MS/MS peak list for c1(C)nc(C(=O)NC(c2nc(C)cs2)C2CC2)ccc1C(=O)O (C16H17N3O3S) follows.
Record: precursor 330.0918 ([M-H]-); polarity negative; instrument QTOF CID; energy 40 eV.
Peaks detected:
- large (above 30% of base peak): 98.0077 [C4H4NS-]
- medium (5-30%): 70.9970	92.0512 [C6H6N-]	187.0867 [C11H11N2O-]
- small (below 5%): 90.0358 [C6H4N-]	135.0557 [C7H7N2O-]
